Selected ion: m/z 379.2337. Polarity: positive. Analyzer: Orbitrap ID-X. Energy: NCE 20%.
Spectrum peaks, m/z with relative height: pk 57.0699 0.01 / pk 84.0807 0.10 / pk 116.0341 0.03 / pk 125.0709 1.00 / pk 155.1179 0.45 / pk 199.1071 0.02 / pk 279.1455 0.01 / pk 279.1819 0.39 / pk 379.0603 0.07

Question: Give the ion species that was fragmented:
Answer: [M+H]+
Question: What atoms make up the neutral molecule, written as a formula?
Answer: C19H30N4O4
Question: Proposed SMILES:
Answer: C(=O)(C(C)NC(=O)OC(C)(C)C)N1CCC(Oc2cc(C)nc(C)n2)CC1
